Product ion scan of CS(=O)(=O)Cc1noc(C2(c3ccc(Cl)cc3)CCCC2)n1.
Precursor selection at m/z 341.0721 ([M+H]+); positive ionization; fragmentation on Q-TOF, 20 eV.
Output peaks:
125.016 8 C7H6Cl+
163.018 8 C4H7N2O3S+
179.063 100 C11H12Cl+
229.065 7 C9H13N2O3S+
262.088 2
341.073 100 C15H18ClN2O3S+
Ion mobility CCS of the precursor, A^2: 174.7
